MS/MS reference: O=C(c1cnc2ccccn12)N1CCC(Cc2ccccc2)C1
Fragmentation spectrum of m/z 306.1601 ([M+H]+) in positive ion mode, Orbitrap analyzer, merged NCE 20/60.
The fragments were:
91.0541,21 [C7H7+]  96.0443,21 [C5H6NO+]  105.0447,3  117.0698,9 [C9H9+]  118.0526,3 [C7H6N2+]  119.0603,36 [C7H7N2+]  123.0552,3  145.0397,4 [C8H5N2O+]  147.0553,10 [C8H7N2O+]  174.0663,37 [C9H8N3O+]  214.0977,4 [C12H12N3O+]  306.1604,100 [C19H20N3O+]
